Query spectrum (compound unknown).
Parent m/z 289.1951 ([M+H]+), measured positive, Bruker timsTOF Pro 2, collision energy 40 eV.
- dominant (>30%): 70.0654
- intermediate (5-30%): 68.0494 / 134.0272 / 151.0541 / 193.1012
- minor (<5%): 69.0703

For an [M+H]+ ion, the uncharged species has mass 289.1951 - 1.0073 = 288.1878 Da.
formula_candidates=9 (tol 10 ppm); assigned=C14H28N2O2S; error=+2.3 ppm; rdbe=2
Breaking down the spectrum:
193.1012 C7H17N2O2S+, loss of C7H12
134.0272 C4H8NO2S+, loss of C10H21N
70.0654 C4H8N+, loss of C10H21NO2S; pyrrolinium (proline/pyrrolidine immonium)
69.0703 C5H9+, loss of C9H20N2O2S
68.0494 C4H6N+, loss of C10H23NO2S
Rough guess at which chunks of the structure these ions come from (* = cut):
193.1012 *N1CCC(S(=O)(=O)NC(C)C)C1
70.0654 *C1CCN(*)C1
69.0703 *C(C)CC=C
68.0494 *C1CCN(*)C1
Formula C14H28N2O2S - structure C=CCC(C)C(C)N1CCC(S(=O)(=O)NC(C)C)C1.
